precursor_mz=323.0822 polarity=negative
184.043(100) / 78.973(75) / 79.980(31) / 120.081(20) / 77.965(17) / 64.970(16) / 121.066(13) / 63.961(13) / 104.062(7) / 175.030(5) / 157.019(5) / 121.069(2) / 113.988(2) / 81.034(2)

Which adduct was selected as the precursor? [M-H]-. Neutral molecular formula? C13H16N4O4S. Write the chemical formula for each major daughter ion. 184.043 C8H10NO2S-, 121.066 C8H9O-, 104.062 C8H8-, 79.980 H2NO2S-, 78.973 HNO2S-, 77.965 NO2S-, 64.970 HO2S-, 63.961 O2S-. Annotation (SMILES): Cc1ccc(S(=O)(=O)NCc2cnn(C)n2)c(C)c1C(=O)O. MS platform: Bruker timsTOF Pro 2. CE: 60 eV. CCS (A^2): 175.9.
